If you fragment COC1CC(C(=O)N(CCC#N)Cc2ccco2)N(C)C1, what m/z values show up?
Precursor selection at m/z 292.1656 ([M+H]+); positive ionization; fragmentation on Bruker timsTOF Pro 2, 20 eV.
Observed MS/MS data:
81.035 (13), 82.066 (10), 114.092 (100), 210.125 (10), 292.167 (38)
